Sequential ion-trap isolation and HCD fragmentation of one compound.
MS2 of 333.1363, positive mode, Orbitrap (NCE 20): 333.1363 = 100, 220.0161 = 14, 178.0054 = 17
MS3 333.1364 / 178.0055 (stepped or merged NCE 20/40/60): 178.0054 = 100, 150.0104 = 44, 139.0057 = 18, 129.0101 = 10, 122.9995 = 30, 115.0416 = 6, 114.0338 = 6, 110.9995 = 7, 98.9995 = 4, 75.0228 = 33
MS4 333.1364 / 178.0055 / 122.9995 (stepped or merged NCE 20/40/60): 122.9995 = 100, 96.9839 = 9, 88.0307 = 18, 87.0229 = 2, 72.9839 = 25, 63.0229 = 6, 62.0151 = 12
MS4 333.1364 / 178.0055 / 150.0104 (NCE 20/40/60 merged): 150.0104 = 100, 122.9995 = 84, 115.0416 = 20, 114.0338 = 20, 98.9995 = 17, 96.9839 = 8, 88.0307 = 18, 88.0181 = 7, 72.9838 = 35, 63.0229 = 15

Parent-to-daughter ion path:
C18H22ClN2O2+, minus C9H17NO gives C9H5ClNO+, minus C2HNO gives C7H4Cl+
C18H22ClN2O2+, minus C9H17NO gives C9H5ClNO+, minus CO gives C8H5ClN+
Q: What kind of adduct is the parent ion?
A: [M+H]+
Q: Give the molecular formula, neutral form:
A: C18H21ClN2O2
Q: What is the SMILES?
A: c1(C)onc(-c2ccccc2Cl)c1C(=O)N1C(C)CCCC1C
